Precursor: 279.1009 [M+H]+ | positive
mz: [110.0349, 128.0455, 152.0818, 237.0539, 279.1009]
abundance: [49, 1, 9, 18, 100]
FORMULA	C13H15ClN4O
NEUTRAL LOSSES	C3H6 (propene) to 237.0539
GROUPS	amide; benzene ring; pyrazole; aryl chloride
SMILES	CC(C)n1ncc(C(=O)Nc2ccc(Cl)cc2)c1N
INSTRUMENT	Orbitrap ID-X
COLLISION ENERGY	NCE 15%
